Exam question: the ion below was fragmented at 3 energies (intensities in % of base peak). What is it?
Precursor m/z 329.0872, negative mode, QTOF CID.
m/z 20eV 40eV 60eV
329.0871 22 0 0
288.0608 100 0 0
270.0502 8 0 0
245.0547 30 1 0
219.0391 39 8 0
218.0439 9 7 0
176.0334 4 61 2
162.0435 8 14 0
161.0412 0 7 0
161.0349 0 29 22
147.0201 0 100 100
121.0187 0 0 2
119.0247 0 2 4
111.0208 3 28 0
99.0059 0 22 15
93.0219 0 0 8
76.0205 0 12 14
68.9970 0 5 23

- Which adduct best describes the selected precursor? [M-H]-
- What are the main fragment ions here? 245.0547 C10H8F3N2O2-; 219.0391 C8H6F3N2O2-; 176.0334 C7H5F3NO-; 162.0435 C8H6N2O2-; 161.0349 C8H5N2O2-; 147.0201 C7H3N2O2-; 99.0059 C2H2F3O-
- Proposed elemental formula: C13H13F3N4O3
- What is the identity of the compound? N-[1-(3-methyl-1,2,4-oxadiazol-5-yl)ethyl]-6-(2,2,2-trifluoroethoxy)pyridine-3-carboxamide
- Best-matching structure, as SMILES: Cc1noc(C(C)NC(=O)c2ccc(OCC(F)(F)F)nc2)n1
